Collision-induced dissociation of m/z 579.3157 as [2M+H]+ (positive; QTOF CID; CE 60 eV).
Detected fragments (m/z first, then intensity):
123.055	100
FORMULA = C14H19N5O2
FRAGMENTS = 123.055 C6H7N2O+
SMILES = Cc1c(C(=O)NC2CCCC2Oc2cn[nH]c2)cnn1C
NAME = 1,5-dimethyl-N-[(1S,2R)-2-(1H-pyrazol-4-yloxy)cyclopentyl]-1H-pyrazole-4-carboxamide
